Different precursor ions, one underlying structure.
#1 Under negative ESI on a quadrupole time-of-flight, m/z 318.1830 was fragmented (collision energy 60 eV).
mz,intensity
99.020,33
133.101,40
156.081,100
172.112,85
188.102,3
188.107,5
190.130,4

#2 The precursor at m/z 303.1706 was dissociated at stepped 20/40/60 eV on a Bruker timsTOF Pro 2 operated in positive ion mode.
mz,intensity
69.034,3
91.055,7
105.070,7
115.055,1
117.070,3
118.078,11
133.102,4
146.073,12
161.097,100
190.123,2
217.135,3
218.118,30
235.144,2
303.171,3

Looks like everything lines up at 319.1903 from 318.1830 as [M-H]-, 319.1899 from 303.1706 as [M+H-NH3]+ neutral.
What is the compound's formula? C17H25N3O3
Which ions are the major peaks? from the [M+H-NH3]+ precursor, 218.118 C13H16NO2+, 161.097 C11H13O+, 146.073 C10H10O+, 133.102 C10H13+, 118.078 C9H10+
Can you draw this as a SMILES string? N(C(=O)CNC(=O)c1ccc(C(C)(C)C)cc1)C(C)CC(N)=O
What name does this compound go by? 3-{2-[(4-tert-butylphenyl)formamido]acetamido}butanamide
